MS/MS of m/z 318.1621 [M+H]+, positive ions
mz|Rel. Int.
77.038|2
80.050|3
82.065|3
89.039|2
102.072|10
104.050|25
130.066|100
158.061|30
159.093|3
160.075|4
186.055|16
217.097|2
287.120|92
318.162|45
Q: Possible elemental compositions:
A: C19H24ClNO (+0.6 ppm), C14H21F2N3O3 (-0.9 ppm), C9H22ClF2N7O (+1.8 ppm), C15H25FNO3P (-2.5 ppm), C17H20FN3O2 (+2.7 ppm); 31 CHNOPSFCl formulas within 10 ppm
Q: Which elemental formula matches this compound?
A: C17H20FN3O2
Q: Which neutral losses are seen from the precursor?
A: CH5N (methylamine) to 287.120
Q: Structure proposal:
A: CNCC1CC(F)CN1C(=O)c1oc(-c2ccccc2)nc1C
Q: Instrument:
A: Bruker timsTOF Pro 2
Q: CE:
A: 20/40/60 eV combined
Q: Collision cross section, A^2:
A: 179.8
